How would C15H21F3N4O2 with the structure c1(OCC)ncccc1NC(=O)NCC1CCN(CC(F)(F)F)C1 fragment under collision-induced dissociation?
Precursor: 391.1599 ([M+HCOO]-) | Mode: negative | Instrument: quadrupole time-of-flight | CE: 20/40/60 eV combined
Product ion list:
30-100%:
108.0331 [C5H4N2O-]	109.0409 [C5H5N2O-]	137.0721 [C7H9N2O-]	345.1539 [C15H20F3N4O2-]
CCS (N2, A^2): 190.1
